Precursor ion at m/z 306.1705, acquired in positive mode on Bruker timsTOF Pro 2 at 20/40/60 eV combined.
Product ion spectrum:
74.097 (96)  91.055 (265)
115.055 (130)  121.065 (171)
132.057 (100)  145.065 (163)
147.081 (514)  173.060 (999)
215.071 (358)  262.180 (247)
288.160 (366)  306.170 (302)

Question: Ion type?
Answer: [M+H]+
Question: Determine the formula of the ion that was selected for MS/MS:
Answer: C17H24NO4+
Question: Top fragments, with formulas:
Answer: 288.160 C17H22NO3+, 173.060 C11H9O2+, 147.081 C10H11O+
Question: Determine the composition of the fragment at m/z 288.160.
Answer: C17H22NO3+
Question: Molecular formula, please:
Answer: C17H23NO4
Question: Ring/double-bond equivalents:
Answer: 7
Question: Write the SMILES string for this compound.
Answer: CCCCN1C(=O)CCC(C(=O)O)C1c1ccc(OC)cc1
